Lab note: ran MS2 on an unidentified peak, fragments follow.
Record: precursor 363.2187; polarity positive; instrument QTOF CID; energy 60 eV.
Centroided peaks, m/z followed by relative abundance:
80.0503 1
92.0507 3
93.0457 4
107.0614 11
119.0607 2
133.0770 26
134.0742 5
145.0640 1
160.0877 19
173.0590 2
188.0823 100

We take [M+H]+, so the intact neutral weighs 363.2187 - 1.0073 = 362.2114 Da.
Formula: C22H26N4O, +2.1 ppm, RDBE 12 (one of 36 candidates at 10 ppm).
Annotated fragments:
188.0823 C10H10N3O+, loss of C12H17N
160.0877 C9H10N3+, loss of C13H17NO
Structural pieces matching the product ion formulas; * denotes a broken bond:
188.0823 *C(=O)c1c(C)nn2c(C)cc(C)nc12
160.0877 *c1c(C)nn2c(C)cc(C)nc12
Result: 2-methyl-4-(4-methylphenyl)-1-{2,5,7-trimethylpyrazolo[1,5-a]pyrimidine-3-carbonyl}pyrrolidine | C22H26N4O | Cc1ccc(C2CC(C)N(C(=O)c3c(C)nn4c(C)cc(C)nc34)C2)cc1
